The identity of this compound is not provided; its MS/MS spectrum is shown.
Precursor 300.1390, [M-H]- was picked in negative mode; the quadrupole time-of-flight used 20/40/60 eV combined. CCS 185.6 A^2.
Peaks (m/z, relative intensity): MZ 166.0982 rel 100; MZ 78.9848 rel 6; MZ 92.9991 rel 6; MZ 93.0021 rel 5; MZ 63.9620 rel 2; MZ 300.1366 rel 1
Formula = C13H23N3O3S
Smiles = CCS(=O)(=O)CC(C)NC(=O)c1cc(CC(C)C)n[nH]1
